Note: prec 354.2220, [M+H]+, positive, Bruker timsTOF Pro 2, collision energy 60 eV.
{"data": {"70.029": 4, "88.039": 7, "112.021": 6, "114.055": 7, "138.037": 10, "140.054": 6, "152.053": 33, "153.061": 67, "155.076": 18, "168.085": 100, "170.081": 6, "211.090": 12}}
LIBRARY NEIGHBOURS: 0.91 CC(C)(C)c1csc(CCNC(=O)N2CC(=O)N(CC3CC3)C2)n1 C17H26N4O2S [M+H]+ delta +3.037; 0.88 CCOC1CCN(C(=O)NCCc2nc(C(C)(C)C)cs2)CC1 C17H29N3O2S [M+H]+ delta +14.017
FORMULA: C18H31N3O2S
FRAGMENTS: 211.090 C10H15N2OS+, 168.085 C9H14NS+, 155.076 C8H13NS+, 153.061 C8H11NS+, 152.053 C8H10NS+
GROUPS: urea; morpholine; thiazole
SMILES: C1OCCN(C(=O)NCCc2nc(C(C)(C)C)cs2)C1CC(C)C
NAME: N-[2-(4-tert-butyl-1,3-thiazol-2-yl)ethyl]-3-(2-methylpropyl)morpholine-4-carboxamide
